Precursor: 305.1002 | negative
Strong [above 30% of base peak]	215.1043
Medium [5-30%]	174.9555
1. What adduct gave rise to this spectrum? [M+HCOO]-
2. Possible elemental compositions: C7H17FN2O7 (+0.1 ppm), C11H12N6O2 (-0.7 ppm), C13H15F3O2 (-1.6 ppm); 10 CHNOPSFCl formulas within 5 ppm
3. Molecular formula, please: C11H12N6O2
4. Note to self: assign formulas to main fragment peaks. 215.1043 C10H11N6-
5. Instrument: Orbitrap ID-X
6. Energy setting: NCE 15%
